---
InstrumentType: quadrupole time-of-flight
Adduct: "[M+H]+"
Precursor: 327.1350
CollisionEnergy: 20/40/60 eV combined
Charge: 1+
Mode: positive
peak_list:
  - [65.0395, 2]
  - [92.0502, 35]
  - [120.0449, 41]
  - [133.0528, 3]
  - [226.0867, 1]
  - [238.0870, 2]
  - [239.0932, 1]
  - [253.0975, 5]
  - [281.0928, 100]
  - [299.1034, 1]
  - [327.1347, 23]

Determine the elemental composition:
C18H18N2O4
Canonical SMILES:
CCOC(=O)c1ccc2c(c1)N(C(=O)c1cncc(C)c1)CCO2
